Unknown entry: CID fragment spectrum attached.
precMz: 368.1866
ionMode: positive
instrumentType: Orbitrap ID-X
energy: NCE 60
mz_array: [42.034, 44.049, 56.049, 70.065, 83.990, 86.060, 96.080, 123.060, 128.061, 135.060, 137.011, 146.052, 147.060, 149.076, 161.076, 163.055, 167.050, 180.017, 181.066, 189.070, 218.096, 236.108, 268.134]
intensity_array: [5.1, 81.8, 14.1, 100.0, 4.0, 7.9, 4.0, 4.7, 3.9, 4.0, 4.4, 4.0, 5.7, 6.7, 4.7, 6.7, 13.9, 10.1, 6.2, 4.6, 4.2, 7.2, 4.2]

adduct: [M+H]+
neutral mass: 367.1795
precursor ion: C19H27FNO5+
fragments: 167.050 C9H8FO2+; 86.060 C4H8NO+; 70.065 C4H8N+; 56.049 C3H6N+; 44.049 C2H6N+
formula: C19H26FNO5
groups: ester, alcohol, methoxy, carbamate, benzene ring, piperidine, aryl fluoride
smiles: COC(=O)c1cc(C2CCN(C(=O)OC(C)(C)C)CC2CO)ccc1F
